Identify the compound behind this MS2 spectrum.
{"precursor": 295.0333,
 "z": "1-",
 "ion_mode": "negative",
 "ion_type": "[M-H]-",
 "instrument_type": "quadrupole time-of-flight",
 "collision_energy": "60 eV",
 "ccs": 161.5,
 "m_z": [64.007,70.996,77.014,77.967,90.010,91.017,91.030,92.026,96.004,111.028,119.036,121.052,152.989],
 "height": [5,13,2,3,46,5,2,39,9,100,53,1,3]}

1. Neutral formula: C11H12N4O2S2
2. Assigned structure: Cc1cc(S(=O)(=O)Nc2c(C#N)cnn2C)sc1C
3. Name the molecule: N-(4-cyano-1-methyl-1H-pyrazol-5-yl)-4,5-dimethylthiophene-2-sulfonamide
